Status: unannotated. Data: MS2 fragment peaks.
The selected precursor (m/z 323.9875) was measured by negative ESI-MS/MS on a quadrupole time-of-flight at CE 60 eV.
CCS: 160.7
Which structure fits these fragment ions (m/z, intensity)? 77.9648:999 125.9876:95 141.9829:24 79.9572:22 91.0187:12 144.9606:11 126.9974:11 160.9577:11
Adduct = [M-H]-
Neutral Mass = 324.9942
Precursor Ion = C11H12Cl2NO4S-
Fragments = 77.9648 NO2S-
Formula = C11H13Cl2NO4S
Rdbe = 5
Groups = carboxylic acid, sulfonamide, benzene ring, aryl chloride
Smiles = CC(C)C(NS(=O)(=O)c1c(Cl)cccc1Cl)C(=O)O
